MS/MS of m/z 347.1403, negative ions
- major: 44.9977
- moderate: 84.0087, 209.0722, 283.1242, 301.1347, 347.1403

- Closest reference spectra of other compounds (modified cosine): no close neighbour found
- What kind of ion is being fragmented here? [M+HCOO]-
- Predicted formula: C17H19FN2O2
- PRECURSOR_FORMULA: C18H20FN2O4-
- Can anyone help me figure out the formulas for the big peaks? 301.1347 C17H18FN2O2-; 283.1242 C17H16FN2O-; 84.0087 C3H2NO2-
- Report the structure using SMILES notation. c1(CC(O)CNC(=O)NCc2ccc(F)cc2)ccccc1
- Which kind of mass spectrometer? Orbitrap ID-X
- CE: stepped or merged NCE 15/20/60
